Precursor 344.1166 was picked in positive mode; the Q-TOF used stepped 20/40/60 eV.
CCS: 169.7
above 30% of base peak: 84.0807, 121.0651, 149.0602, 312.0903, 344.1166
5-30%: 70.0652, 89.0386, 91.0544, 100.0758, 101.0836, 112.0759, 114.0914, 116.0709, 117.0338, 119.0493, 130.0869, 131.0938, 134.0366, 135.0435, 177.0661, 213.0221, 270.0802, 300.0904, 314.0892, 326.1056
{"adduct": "[M+H]+", "neutral_mass": "343.1090", "precursor_ion": "C15H22NO6S+", "fragments": "312.0903 C14H18NO5S+, 270.0802 C12H16NO4S+, 149.0602 C9H9O2+, 121.0651 C8H9O+, 117.0338 C8H5O+, 112.0759 C6H10NO+, 91.0544 C7H7+, 84.0807 C5H10N+", "neutral_losses": "CH4O (methanol) to 312.0903, C3H6O2 (C3H6O2 (methyl acetate or propionic acid)) to 270.0802", "formula": "C15H21NO6S", "rdbe": "6", "groups": "ester, alcohol, methoxy, sulfonamide, benzene ring, morpholine", "smiles": "COC(=O)c1ccc(C)c(S(=O)(=O)N2CC(CO)OCC2C)c1"}
